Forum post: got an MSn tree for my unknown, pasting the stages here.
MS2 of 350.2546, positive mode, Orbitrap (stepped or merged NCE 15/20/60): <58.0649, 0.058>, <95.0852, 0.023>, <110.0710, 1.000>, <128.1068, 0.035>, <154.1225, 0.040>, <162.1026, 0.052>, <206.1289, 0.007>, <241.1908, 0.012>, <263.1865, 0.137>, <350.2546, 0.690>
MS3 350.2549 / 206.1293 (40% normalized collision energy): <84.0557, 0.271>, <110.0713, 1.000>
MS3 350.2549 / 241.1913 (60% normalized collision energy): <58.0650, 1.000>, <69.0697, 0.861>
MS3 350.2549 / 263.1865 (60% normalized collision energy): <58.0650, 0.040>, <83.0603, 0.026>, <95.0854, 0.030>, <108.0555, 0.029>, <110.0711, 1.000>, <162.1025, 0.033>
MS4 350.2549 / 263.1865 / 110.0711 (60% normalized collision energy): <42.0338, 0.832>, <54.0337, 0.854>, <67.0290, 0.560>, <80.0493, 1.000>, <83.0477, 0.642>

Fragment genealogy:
C18H32N5O2+, minus C7H16N2O gives C11H16N3O+
C18H32N5O2+, minus C5H7N3 gives C13H25N2O2+
C18H32N5O2+, minus C4H9NO gives C14H23N4O+, minus C9H15NO gives C5H8N3+
1. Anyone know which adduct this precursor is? [M+H]+
2. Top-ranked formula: C18H31N5O2
3. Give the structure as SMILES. CC1Nc2ccnn2C(C)C1CCC(=O)NCC(C)N1CCOCC1
